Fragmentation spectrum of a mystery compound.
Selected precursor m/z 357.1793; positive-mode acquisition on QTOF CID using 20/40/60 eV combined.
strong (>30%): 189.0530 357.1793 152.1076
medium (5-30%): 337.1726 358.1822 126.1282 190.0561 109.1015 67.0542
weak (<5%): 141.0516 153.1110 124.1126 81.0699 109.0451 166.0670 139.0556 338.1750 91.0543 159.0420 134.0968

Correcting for [M+H]+, the parent compound comes out at 357.1793 - 1.0073 = 356.1720 Da.
Accurate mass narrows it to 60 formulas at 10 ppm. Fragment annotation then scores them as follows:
C13H29FN4O2S2 +1.2 ppm, 68%
C18H23F3N2O2 +2.4 ppm, 92%
C16H20N8O2 +3.1 ppm, 76%
C12H25FN4O7 +3.6 ppm, 64%
C11H20F4N8O +6.7 ppm, 86%
Preferred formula C18H23F3N2O2 -- +2.4 ppm, RDBE 7, strongest fragment support.
Taking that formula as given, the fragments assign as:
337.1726 C18H23F2N2O2+, loss of hydrogen fluoride (FH)
189.0530 C9H8F3O+, loss of C9H16N2O
152.1076 C9H14NO+, loss of C9H10F3NO
126.1282 C8H16N+, loss of C10H8F3NO2
109.1015 C8H13+, loss of C10H11F3N2O2
Verdict: COc1ccc(CNC(=O)N2CCCC3(CCC3)C2)c(C(F)(F)F)c1 (formula C18H23F3N2O2).
